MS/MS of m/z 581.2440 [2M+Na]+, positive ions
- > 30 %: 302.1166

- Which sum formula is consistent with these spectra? C15H18FNO3
- Which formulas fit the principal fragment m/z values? 302.1166 C15H18FNNaO3+
- What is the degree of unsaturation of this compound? 7
- Instrument: Bruker timsTOF Pro 2
- CE: 20/40/60 eV combined
- CCS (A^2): 243.9
